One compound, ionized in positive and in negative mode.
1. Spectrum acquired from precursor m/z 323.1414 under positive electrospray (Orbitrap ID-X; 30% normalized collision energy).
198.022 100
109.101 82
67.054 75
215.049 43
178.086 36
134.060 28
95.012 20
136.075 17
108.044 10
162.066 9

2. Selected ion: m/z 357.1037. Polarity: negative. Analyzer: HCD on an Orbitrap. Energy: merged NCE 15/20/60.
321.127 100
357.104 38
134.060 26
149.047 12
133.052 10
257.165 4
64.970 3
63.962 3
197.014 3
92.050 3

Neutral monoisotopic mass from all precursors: 322.1341 from 323.1414 as [M+H]+; 322.1343 from 357.1037 as [M+Cl]-.
{"formula": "C16H22N2O3S", "fragments": "from the [M+H]+ precursor, 215.049 C8H11N2O3S+, 198.022 C8H8NO3S+, 134.060 C8H8NO+, 109.101 C8H13+, 67.054 C5H7+", "smiles": "CC(=O)Nc1ccc(S(=O)(=O)NCC2CC3CCC2C3)cc1"}
